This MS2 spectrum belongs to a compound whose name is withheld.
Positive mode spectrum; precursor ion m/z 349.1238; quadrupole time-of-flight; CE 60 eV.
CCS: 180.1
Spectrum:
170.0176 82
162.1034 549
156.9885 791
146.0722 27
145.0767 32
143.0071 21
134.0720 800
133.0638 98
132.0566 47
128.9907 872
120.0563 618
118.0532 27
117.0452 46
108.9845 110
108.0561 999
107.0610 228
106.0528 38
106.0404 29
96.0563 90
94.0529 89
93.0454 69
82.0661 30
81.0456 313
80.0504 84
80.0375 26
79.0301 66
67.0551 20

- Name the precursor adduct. [M+H]+
- State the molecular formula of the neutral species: C17H18ClFN4O
- Please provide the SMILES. CN(C(=O)c1ccc(Cl)c(F)c1)C1CCCN(c2cccnn2)C1
- Which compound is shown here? 4-chloro-3-fluoro-N-methyl-N-[1-(pyridazin-3-yl)piperidin-3-yl]benzamide
